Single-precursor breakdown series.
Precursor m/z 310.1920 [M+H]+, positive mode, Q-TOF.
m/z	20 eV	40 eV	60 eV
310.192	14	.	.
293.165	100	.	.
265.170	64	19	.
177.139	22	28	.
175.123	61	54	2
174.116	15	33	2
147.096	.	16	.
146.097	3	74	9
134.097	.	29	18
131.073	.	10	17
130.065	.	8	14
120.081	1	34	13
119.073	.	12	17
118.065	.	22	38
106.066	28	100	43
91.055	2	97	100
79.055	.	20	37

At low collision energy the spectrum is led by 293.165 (C19H21N2O+); at high energy, 91.055 (C7H7+) takes over.
FRAGMENTS	293.165 C19H21N2O+, 265.170 C18H21N2+, 177.139 C11H17N2+, 175.123 C11H15N2+, 174.116 C11H14N2+, 146.097 C10H12N+, 134.097 C9H12N+, 131.073 C9H9N+
FORMULA	C19H23N3O
SMILES	c1cccc(N2CCN(C(=O)C(N)c3ccccc3)CC2)c1C
